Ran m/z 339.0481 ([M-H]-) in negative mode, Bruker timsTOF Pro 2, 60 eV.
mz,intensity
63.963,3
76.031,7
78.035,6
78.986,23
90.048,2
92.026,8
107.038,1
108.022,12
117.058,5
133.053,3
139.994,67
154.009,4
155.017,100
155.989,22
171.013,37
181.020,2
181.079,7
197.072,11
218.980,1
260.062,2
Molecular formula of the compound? C14H16N2O4S2. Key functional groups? sulfone, sulfonamide, benzene ring, pyridine. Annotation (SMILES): CC(NS(=O)(=O)c1ccc(S(C)(=O)=O)cc1)c1cccnc1.
